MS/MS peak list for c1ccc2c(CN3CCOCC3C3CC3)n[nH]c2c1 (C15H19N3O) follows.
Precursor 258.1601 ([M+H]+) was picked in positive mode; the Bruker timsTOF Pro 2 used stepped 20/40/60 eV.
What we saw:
77.040;12% C6H5+|104.050;14%|128.108;15% C7H14NO+|131.061;100% C8H7N2+|258.161;25% C15H20N3O+
